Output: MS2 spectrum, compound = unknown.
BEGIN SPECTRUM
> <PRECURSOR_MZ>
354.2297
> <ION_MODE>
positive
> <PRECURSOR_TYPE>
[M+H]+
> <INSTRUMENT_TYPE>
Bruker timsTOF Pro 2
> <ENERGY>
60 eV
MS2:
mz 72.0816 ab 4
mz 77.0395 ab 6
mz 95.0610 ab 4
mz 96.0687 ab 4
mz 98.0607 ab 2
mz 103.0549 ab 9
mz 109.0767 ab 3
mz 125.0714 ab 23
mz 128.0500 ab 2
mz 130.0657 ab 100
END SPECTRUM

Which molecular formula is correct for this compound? C20H27N5O. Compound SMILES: CCN1CCOC(CNCc2cccc3cc[nH]c23)C1c1cnn(C)c1.
